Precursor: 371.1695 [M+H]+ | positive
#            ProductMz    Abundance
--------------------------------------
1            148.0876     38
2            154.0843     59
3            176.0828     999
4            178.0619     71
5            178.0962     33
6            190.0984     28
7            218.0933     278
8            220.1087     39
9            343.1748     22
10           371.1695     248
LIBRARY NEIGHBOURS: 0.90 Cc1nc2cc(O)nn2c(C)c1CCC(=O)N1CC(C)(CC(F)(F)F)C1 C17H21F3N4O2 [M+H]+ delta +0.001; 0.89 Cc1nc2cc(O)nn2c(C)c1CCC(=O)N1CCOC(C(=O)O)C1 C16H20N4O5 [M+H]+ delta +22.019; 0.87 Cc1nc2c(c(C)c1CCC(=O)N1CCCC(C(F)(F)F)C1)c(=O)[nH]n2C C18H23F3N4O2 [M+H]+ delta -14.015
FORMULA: C17H21F3N4O2
FRAGMENTS: 220.1087 C11H14N3O2+; 218.0933 C11H12N3O2+; 178.0962 C9H12N3O+; 154.0843 C6H11F3N+
SMILES: Cc1nc2cc(O)nn2c(C)c1CCC(=O)N1CCC(C(F)(F)F)CC1
NAME: 3-{2-hydroxy-5,7-dimethylpyrazolo[1,5-a]pyrimidin-6-yl}-1-[4-(trifluoromethyl)piperidin-1-yl]propan-1-one
INSTRUMENT: Bruker timsTOF Pro 2
COLLISION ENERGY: 40 eV
CCS: 185.1
